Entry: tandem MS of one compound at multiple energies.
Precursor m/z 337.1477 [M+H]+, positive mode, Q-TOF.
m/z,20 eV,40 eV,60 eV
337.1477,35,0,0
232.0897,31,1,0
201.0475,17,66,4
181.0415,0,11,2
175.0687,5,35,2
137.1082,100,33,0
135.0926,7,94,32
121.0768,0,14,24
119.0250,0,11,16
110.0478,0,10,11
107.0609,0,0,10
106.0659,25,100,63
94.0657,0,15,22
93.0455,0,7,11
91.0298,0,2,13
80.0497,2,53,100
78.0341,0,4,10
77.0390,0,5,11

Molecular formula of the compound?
C16H18F2N4O2
Propose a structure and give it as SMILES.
CC(c1ccncc1)N(C)C(=O)Nc1cccc(OCC(F)F)n1
